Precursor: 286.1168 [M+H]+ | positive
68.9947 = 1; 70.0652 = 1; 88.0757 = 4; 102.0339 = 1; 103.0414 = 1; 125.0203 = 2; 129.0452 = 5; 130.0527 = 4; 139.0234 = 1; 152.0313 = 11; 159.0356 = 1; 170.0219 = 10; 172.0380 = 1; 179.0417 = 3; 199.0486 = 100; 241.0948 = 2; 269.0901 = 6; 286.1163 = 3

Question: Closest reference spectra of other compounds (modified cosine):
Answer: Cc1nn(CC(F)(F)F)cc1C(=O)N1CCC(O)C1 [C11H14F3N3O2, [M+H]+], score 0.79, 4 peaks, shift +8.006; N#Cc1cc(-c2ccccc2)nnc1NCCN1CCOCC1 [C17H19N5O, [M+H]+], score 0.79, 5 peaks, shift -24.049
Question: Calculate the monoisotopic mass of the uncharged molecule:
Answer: 285.1089
Question: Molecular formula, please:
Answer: C13H14F3N3O
Question: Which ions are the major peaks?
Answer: 269.0901 C13H12F3N2O+; 199.0486 C9H6F3N2+; 179.0417 C9H5F2N2+; 170.0219 C8H3F3N+; 130.0527 C8H6N2+; 129.0452 C8H5N2+; 88.0757 C4H10NO+
Question: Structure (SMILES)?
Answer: CC(C)(CNc1ccc(C#N)c(C(F)(F)F)c1)C(N)=O
Question: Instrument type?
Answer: Bruker timsTOF Pro 2
Question: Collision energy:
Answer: stepped 20/40/60 eV
Question: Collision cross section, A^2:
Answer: 167.8
